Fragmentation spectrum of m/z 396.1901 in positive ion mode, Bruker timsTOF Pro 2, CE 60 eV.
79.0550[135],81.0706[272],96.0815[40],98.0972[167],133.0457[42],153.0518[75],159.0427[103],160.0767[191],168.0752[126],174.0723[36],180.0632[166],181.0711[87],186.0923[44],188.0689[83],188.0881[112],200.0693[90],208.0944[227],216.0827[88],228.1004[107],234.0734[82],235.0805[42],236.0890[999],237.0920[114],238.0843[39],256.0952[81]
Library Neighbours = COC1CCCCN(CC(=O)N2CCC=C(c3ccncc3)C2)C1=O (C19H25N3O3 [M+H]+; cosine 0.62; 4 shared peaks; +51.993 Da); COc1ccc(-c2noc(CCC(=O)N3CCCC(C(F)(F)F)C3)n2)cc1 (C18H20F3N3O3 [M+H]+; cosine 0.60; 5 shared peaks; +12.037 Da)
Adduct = [M+H]+
Formula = C20H24F3N3O2
Groups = lactam; urea; benzene ring; pyrrolidine; trifluoromethyl
Smiles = CC12CC(CN1C(=O)NC(CN1CCCC1=O)c1cccc(C(F)(F)F)c1)C2
